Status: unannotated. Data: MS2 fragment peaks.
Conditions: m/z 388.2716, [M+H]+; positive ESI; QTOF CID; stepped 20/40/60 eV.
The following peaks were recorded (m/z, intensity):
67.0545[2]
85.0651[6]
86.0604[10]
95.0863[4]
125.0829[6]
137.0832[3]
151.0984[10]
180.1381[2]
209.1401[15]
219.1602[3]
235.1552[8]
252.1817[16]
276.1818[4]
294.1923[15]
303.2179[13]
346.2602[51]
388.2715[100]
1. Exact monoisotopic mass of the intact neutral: 387.2634
2. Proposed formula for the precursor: C21H34N5O2+
3. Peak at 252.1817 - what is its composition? C12H22N5O+
4. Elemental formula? C21H33N5O2
5. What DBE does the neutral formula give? 8
6. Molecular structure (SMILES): n1(CC2CCCO2)c(C2CC2)nnc1N1CCN(C(C)=O)C2(CCCCC2)C1
